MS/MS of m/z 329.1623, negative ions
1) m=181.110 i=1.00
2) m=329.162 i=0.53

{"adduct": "[M-H]-", "neutral_mass": "330.1692", "candidate_formulas": "C17H22N4O3 (+1.2 ppm), C14H29ClF2N2S (-3.7 ppm), C17H22F4N2 (-7.1 ppm), C12H28F2N4S2 (-8.4 ppm); 41 CHNOPSFCl formulas within 10 ppm", "formula": "C17H22N4O3", "fragments": "181.110 C8H13N4O-", "rdbe": "9", "name": "1-[2-(3-ethyl-1H-1,2,4-triazol-5-yl)morpholin-4-yl]-2-methoxy-2-phenylethan-1-one", "smiles": "CCc1n[nH]c(C2CN(C(=O)C(OC)c3ccccc3)CCO2)n1", "instrument": "Bruker timsTOF Pro 2", "collision_energy": "20 eV", "ccs": "179.7"}
